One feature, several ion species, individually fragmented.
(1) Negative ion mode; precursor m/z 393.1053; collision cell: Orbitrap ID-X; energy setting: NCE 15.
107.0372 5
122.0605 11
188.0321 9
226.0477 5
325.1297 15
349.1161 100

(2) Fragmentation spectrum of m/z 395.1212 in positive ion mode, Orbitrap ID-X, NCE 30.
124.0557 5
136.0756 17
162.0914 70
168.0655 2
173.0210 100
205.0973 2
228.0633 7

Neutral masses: 394.1126 from 393.1053 as [M-H]-, 394.1139 from 395.1212 as [M+H]+.
Formula	C19H17F3N2O4
Fragments	from the [M+H]+ precursor, 228.0633 C11H9F3NO+; 173.0210 C8H4F3O+; 162.0914 C10H12NO+; 136.0756 C8H10NO+
Smiles	COc1ccc(N2CC(CNC(=O)c3cccc(C(F)(F)F)c3)OC2=O)cc1
